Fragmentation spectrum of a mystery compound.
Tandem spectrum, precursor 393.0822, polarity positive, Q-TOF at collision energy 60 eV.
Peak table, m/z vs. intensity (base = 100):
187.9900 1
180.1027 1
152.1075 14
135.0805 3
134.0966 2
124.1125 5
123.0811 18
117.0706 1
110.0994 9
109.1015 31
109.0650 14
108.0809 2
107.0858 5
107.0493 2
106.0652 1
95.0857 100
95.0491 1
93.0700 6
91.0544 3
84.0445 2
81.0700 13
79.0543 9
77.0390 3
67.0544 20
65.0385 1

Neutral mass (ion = [M+H]+): 393.0822 - 1.0073 = 392.0749 Da.
Allowing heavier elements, C18H21BrN2O3 fits at +3.5 ppm (RDBE 9).
Going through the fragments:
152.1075 C9H14NO+, loss of C9H8BrNO2
123.0811 C8H11O+, loss of C10H11BrN2O2
109.1015 C8H13+, loss of C10H9BrN2O3
109.0650 C7H9O+, loss of C11H13BrN2O2
95.0857 C7H11+, loss of C11H11BrN2O3
93.0700 C7H9+, loss of C11H13BrN2O3
81.0700 C6H9+, loss of C12H13BrN2O3
79.0543 C6H7+, loss of C12H15BrN2O3
67.0544 C5H7+, loss of C13H15BrN2O3
Substructures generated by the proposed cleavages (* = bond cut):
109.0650 *C(=O)C1(*)CCCCC1
95.0857 *CC1(*)CCCCC1
81.0700 *C1(*)CCCCC1
79.0543 *C1(*)CCCCC1
It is N-(3-bromo-4-methylphenyl)-2-{1,3-dioxo-2-azaspiro[4.5]decan-2-yl}acetamide, C18H21BrN2O3; SMILES string Cc1ccc(NC(=O)CN2C(=O)CC3(CCCCC3)C2=O)cc1Br.
